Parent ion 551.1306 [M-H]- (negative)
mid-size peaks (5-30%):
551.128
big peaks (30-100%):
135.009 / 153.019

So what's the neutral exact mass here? 552.1376. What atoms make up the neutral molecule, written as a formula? C28H23ClF2N4O4. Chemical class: Benzene and substituted derivatives / Anilides. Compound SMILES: Cc1cnc(Cl)nc1-c1ccc(N(Cc2ccc(CNC(=O)C(F)F)cc2)C(=O)c2ccc(O)cc2O)cc1. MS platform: Orbitrap ID-X. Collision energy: 15% (normalized).
